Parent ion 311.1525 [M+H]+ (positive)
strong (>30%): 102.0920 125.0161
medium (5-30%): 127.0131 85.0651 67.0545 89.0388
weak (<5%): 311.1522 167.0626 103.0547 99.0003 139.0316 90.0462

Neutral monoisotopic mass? 310.1448
Formula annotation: C16H23ClN2O2
Precursor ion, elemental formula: C16H24ClN2O2+
Product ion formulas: 125.0161 C7H6Cl+; 102.0920 C5H12NO+; 85.0651 C5H9O+
Indicative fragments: 125.0161 = chlorobenzyl
Which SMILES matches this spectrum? CC(C)C(NC(=O)NC1CCOCC1)c1ccccc1Cl
Instrument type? Bruker timsTOF Pro 2
CE: 20/40/60 eV combined
Collision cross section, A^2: 169.5
